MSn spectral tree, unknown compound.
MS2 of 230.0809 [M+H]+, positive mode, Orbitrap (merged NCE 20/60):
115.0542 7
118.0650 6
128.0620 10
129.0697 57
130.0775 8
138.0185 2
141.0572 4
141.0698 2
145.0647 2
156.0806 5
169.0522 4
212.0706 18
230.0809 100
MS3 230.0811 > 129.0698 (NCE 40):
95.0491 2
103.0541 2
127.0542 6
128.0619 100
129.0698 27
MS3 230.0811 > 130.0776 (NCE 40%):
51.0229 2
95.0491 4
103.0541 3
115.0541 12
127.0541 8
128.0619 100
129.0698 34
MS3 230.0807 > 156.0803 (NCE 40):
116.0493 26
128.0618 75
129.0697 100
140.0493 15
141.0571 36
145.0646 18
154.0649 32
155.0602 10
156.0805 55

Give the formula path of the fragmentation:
C13H12NO3+ -(C2H2O3)-> C11H10N+
FORMULA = C13H11NO3
SMILES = Cc1cccc(-c2ccc(C(=O)O)c(=O)[nH]2)c1
